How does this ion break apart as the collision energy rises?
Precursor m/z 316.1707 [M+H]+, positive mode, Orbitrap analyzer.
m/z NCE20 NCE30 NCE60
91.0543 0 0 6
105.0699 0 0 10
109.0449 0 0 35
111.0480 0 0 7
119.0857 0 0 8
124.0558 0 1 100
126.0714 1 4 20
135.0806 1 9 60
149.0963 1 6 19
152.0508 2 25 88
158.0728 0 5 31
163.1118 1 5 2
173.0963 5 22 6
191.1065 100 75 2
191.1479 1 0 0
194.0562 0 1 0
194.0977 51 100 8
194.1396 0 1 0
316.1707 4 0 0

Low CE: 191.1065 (C12H15O2+) most intense. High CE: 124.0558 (C7H7FN+) most intense.
Fragments: 194.0977 C11H13FNO+; 191.1065 C12H15O2+; 173.0963 C12H13O+; 158.0728 C11H10O+; 152.0508 C8H7FNO+; 149.0963 C10H13O+; 135.0806 C9H11O+; 126.0714 C7H9FN+
Formula: C19H22FNO2
Smiles: COc1ccc(CCCC(=O)Nc2cccc(F)c2C)c(C)c1
